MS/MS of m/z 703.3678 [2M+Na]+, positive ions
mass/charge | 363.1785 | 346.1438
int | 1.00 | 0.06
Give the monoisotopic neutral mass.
340.1899
What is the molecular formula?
C19H24N4O2
For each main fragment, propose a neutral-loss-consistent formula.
363.1785 C19H24N4NaO2+
double_bond_equivalents:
10
MS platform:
Bruker timsTOF Pro 2
CE:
40 eV
CCS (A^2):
262.2
